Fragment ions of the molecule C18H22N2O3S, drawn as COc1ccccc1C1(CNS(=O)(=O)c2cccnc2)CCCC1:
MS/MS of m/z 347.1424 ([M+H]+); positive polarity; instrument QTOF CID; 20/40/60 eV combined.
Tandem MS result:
78.034	8
79.042	22
91.055	54
93.070	6
96.045	7
121.065	100
159.023	65
171.023	11
189.128	7
204.139	6
239.085	8
347.143	38
